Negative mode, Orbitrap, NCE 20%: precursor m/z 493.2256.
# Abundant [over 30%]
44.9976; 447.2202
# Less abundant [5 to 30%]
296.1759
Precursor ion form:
[M+HCOO]-
Q: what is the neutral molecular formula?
C26H29FN4O2
Neutral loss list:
CH2O2 (formic acid from the adduct) to 447.2202
Translate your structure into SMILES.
CC(C)c1nc2c(c(=O)n1CC(=O)NCc1ccc(F)cc1)CCN(Cc1ccccc1)C2
